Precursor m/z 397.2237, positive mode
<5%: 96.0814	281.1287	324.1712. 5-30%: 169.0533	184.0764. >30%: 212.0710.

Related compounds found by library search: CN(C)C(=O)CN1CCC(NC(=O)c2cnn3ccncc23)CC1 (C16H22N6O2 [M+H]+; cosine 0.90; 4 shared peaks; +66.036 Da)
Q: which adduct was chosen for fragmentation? [M+H]+
What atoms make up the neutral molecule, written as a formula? C22H28N4O3
What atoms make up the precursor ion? C22H29N4O3+
Identify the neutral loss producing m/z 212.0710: C9H19N3O
Name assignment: N-{1-[(dimethylcarbamoyl)methyl]piperidin-4-yl}-4-methoxy-3-(pyridin-2-yl)benzamide
What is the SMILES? COc1ccc(C(=O)NC2CCN(CC(=O)N(C)C)CC2)cc1-c1ccccn1
Instrument: Bruker timsTOF Pro 2
Energy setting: 40 eV
CCS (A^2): 207.9
